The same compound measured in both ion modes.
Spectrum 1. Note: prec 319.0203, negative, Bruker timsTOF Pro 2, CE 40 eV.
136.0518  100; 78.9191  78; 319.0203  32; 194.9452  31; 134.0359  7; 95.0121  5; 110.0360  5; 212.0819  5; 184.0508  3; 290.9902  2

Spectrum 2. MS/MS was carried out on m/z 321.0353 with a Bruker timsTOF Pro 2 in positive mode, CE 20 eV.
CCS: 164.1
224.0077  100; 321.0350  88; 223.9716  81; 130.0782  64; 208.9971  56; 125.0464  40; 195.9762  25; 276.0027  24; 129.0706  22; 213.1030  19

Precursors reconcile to 320.0276 from 319.0203 as [M-H]-, 320.0280 from 321.0353 as [M+H]+.
Question: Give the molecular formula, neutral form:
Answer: C13H13BrN4O
Question: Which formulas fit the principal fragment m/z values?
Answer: from the [M-H]- precursor, 194.9452 C8H4BrO-; 136.0518 C6H6N3O-; 134.0359 C6H4N3O-; 95.0121 C3HN3O-; 78.9191 Br-
Question: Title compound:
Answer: 4-[2-(3-bromophenyl)pyrrolidine-1-carbonyl]-1H-1,2,3-triazole
Question: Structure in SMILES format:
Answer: O=C(c1c[nH]nn1)N1CCCC1c1cccc(Br)c1
